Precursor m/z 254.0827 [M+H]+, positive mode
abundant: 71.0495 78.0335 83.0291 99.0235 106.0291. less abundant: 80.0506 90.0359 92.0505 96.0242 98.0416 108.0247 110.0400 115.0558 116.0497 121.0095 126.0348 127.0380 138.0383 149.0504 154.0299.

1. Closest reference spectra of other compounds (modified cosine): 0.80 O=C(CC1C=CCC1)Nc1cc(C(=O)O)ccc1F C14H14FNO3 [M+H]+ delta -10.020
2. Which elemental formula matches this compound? C12H12FNO4
3. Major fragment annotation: 154.0299 C7H5FNO2+, 126.0348 C6H5FNO+, 121.0095 C7H2FO+, 110.0400 C6H5FN+, 108.0247 C6H3FN+, 106.0291 C6H4NO+, 78.0335 C5H4N+, 71.0495 C4H7O+
4. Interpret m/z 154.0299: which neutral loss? C5H8O2
5. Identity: 4-fluoro-3-[(2S)-oxolane-2-amido]benzoic acid
6. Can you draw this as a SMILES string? O=C(O)c1ccc(F)c(NC(=O)C2CCCO2)c1
7. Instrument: Bruker timsTOF Pro 2
8. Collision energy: 60 eV
9. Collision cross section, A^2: 156.4
